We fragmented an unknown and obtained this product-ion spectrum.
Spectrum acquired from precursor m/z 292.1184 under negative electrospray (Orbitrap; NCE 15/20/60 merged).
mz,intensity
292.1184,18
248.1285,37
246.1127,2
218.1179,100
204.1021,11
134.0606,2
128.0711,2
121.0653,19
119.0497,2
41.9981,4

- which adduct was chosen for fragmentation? [M-H]-
- What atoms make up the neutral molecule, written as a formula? C15H19NO5
- Propose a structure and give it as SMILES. COc1cc(C)c(C(=O)NCC2CCCO2)cc1C(=O)O
- Any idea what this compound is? 2-methoxy-4-methyl-5-{[(oxolan-2-yl)methyl]carbamoyl}benzoic acid
